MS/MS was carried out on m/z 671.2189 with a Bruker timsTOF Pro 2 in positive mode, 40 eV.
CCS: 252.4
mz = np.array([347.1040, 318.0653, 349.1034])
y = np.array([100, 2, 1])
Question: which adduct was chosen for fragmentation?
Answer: [2M+Na]+
Question: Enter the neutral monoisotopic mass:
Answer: 324.1144
Question: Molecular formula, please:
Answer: C15H20N2O4S
